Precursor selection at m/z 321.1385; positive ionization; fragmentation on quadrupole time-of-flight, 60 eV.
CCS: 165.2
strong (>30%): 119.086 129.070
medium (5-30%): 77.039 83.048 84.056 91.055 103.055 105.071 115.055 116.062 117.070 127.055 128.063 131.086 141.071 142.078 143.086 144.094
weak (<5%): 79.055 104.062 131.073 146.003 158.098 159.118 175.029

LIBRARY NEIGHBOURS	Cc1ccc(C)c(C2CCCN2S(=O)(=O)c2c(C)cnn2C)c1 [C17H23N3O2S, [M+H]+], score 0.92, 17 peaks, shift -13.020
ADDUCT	[M+H]+
FORMULA	C15H20N4O2S
FRAGMENTS	144.094 C11H12+, 129.070 C10H9+, 119.086 C9H11+, 91.055 C7H7+, 84.056 C3H6N3+
DIAGNOSTIC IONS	91.055 = benzyl/tropylium
SMILES	Cc1ccc(C2CCN(S(=O)(=O)c3nncn3C)C2)c(C)c1
NAME	3-{[3-(2,4-dimethylphenyl)pyrrolidin-1-yl]sulfonyl}-4-methyl-4H-1,2,4-triazole
